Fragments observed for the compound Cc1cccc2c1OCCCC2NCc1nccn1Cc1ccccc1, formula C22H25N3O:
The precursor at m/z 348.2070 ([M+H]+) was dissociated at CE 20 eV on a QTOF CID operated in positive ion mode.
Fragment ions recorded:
peaks = [(91.0541,3,"C7H7+"),(161.0966,64,"C11H13O+"),(171.0923,55,"C11H11N2+"),(188.1188,100,"C11H14N3+"),(348.2071,13,"C22H26N3O+")]
Collision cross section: 179.1
